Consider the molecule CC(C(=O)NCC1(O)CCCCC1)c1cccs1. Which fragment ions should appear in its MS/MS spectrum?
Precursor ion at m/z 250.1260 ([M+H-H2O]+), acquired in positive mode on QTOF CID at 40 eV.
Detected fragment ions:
77.039	7
79.054	4
85.011	4
93.070	4
95.086	33
111.027	100
112.113	8
113.043	4
140.053	3
Collision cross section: 156.4
